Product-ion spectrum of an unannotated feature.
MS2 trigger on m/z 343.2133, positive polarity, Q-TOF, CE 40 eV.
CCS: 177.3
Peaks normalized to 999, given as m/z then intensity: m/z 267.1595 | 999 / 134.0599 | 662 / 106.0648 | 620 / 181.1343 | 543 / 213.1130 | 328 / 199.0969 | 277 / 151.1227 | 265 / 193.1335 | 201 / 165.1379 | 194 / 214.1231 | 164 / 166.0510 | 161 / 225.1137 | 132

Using [M+H]+, the arithmetic 343.2133 - 1.0073 gives 342.2060 Da for M.
We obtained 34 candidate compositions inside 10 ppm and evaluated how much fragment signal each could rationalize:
C19H26N4O2 +1.3 ppm, 100%
C12H23FN10O +5.8 ppm, 83%
C14H24F2N8 -9.3 ppm, 84%
Formula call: C19H26N4O2 | +1.3 ppm | RDBE 9
Fragment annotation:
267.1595 C16H19N4+, loss of C3H8O2
225.1137 C13H13N4+, loss of C6H14O2
193.1335 C11H17N2O+, loss of C8H10N2O
181.1343 C10H17N2O+, loss of C9H10N2O
165.1379 C10H17N2+, loss of C9H10N2O2
151.1227 C9H15N2+, loss of C10H12N2O2
134.0599 C8H8NO+, loss of C11H19N3O
106.0648 C7H8N+, loss of C12H19N3O2
Conclusion: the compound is Cc1nn(C)c(C)c1C1OCCC1CNC(=O)c1cc[nH]c1C1CC1, formula C19H26N4O2.
